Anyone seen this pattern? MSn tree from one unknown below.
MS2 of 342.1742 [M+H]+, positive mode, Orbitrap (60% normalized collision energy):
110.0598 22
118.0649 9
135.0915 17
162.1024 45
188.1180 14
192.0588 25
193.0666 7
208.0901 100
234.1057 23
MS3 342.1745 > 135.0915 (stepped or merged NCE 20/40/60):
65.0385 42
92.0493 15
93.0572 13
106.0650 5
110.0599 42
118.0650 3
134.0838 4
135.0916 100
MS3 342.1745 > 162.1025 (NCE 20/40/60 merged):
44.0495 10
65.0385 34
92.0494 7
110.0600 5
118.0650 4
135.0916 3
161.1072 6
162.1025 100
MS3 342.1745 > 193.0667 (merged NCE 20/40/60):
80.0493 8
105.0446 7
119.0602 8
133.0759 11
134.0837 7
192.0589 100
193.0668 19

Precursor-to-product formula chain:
C18H24N5S+ -(C10H13N3S)-> C8H11N2+
C18H24N5S+ -(C9H12N2S)-> C9H12N3+
C18H24N5S+ -(C9H13N2)-> C9H11N3S+
1. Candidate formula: C18H23N5S
2. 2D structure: c1(CN2CCN(c3cc(C4CC4)nc(SC)n3)CC2)ccccn1
